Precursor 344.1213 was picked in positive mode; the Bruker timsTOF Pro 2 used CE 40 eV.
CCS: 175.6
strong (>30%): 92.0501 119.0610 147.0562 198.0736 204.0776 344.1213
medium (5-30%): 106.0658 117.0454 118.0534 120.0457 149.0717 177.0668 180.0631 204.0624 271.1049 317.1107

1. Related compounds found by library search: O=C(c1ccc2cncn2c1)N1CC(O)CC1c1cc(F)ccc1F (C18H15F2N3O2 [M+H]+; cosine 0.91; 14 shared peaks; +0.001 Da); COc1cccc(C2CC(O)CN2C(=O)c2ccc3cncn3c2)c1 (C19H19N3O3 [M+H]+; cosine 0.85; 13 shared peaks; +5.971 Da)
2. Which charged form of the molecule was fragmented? [M+H]+
3. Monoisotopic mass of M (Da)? 343.1132
4. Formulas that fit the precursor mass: C19H19FNO2P (+0.8 ppm), C7H18ClF4N7O2 (-1.9 ppm), C18H15F2N3O2 (+2.3 ppm), C12H17N5O7 (+3.6 ppm); 69 CHNOPSFCl formulas within 10 ppm
5. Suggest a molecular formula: C18H15F2N3O2
6. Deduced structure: O=C(c1ccc2cncn2c1)N1CC(O)CC1c1ccc(F)c(F)c1
7. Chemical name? 5-(3,4-difluorophenyl)-1-{imidazo[1,5-a]pyridine-6-carbonyl}pyrrolidin-3-ol
